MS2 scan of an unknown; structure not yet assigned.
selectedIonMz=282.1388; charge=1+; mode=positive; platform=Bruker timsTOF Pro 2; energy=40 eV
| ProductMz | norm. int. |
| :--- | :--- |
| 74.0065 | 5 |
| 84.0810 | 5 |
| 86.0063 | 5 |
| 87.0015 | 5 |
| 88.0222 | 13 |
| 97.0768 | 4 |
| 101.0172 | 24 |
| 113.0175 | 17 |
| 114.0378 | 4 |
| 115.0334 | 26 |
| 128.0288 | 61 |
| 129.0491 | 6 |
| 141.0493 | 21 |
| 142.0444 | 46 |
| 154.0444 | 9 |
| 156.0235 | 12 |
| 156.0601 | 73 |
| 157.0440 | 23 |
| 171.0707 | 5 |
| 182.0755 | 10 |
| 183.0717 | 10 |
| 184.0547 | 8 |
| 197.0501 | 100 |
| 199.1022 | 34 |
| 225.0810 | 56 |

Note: [M+H]+ assumed; M = 282.1388 - 1.0073 = 281.1315 Da.
Within 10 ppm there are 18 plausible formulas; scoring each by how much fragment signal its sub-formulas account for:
C12H19N5OS +1.8 ppm, 100%
C9H20FN5O2S -2.3 ppm, 67%
C11H21ClFN3O2 +3.2 ppm, 85%
C10H21FN3O3P +3.8 ppm, 79%
C9H17F2N5O3 +5.6 ppm, 72%
C12H19N5OS was retained as the molecular formula: +1.8 ppm, RDBE 6, best fragment agreement.
What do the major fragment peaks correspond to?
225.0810 C9H13N4OS+, loss of C3H7N
199.1022 C8H15N4S+, loss of C4H5NO
197.0501 C7H9N4OS+, loss of C5H11N
156.0601 C6H10N3S+, loss of C6H10N2O
142.0444 C5H8N3S+, loss of C7H12N2O
128.0288 C4H6N3S+, loss of C8H14N2O
101.0172 C3H5N2S+, loss of C9H15N3O
Parts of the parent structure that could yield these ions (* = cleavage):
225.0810 *C(=O)N1CCCN(c2nc(C)ns2)CC1
199.1022 *N1CCCN(c2nc(C)ns2)CC1
101.0172 *c1nc(C)ns1
The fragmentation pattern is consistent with n1c(C)nsc1N1CCCN(C(=O)NC2CC2)CC1, formula C12H19N5OS.
